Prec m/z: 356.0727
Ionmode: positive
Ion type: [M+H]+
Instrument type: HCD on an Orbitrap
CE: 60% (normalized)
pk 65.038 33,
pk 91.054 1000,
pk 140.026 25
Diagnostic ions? 91.054 = benzyl/tropylium
What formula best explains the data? C17H14ClN5S
Structure, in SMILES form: Clc1cccc(N2C=Nn3c(nnc3SCc3ccccc3)C2)c1
